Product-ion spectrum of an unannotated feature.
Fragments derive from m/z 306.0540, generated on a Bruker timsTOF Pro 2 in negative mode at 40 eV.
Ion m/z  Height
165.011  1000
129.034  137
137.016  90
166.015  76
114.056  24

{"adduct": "[M-H]-", "formula": "C15H14ClNO4", "smiles": "C1CC(C(=O)O)CN1C(=O)C1=Cc2cc(Cl)ccc2OC1"}
